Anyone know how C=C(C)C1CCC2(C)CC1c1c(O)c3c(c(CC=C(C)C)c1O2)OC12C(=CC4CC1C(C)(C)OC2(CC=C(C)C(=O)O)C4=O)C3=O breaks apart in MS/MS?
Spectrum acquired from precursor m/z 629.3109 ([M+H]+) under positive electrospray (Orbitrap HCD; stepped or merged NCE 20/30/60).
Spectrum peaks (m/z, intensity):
strong (>30%): 487.1749 527.2422 545.2530 573.2482
medium (5-30%): 213.0557 [C13H9O3+] 213.0920 [C14H13O2+] 229.1231 [C15H17O2+] 255.1021 [C16H15O3+] 273.1494 [C17H21O3+] 299.1286 [C18H19O4+] 462.2036 629.3105
